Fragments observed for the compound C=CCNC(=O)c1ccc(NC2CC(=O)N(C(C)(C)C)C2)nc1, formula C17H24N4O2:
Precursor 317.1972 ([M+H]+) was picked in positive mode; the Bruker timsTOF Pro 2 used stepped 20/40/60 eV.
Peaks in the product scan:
│ MZ │ Abund │ label │
│ 78.0341 │ 4 │ C5H4N+ │
│ 84.0447 │ 85 │ C4H6NO+ │
│ 93.0451 │ 6 │ C5H5N2+ │
│ 94.0527 │ 7 │ C5H6N2+ │
│ 121.0400 │ 19 │ C6H5N2O+ │
│ 123.0557 │ 9 │ C6H7N2O+ │
│ 140.1074 │ 47 │ C8H14NO+ │
│ 149.0596 │ 3 │  │
│ 178.0981 │ 100 │ C9H12N3O+ │
│ 202.0981 │ 2 │ C11H12N3O+ │
│ 261.1352 │ 5 │ C13H17N4O2+ │
│ 317.1971 │ 8 │ C17H25N4O2+ │
CCS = 182.8
